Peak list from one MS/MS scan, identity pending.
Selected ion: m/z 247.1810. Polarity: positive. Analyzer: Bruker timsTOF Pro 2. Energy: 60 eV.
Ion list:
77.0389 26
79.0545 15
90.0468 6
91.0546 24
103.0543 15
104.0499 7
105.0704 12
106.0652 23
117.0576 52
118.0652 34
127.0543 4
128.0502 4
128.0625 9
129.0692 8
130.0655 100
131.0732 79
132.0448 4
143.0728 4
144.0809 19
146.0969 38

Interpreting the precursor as [M+H]+ gives M = 247.1810 - 1.0073, i.e. 246.1737 Da.
With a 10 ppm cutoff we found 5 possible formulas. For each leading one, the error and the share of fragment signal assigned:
C15H22N2O +2.1 ppm, 98%
C13H27O2P -4.6 ppm, 0%
C14H27ClO -5.4 ppm, 0%
C8H19FN8 +8.3 ppm, 70%
Fragment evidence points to C15H22N2O; deviation +2.1 ppm, 6 rings plus double bonds.
The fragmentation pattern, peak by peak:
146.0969 C10H12N+, loss of C5H11NO
131.0732 C9H9N+, loss of C6H14NO
130.0655 C9H8N+, loss of C6H15NO
118.0652 C8H8N+, loss of C7H15NO
117.0576 C8H7N+, loss of C7H16NO
Hence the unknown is CC(C)CN1c2ccccc2C(C(N)=O)CC1C, corresponding to C15H22N2O.
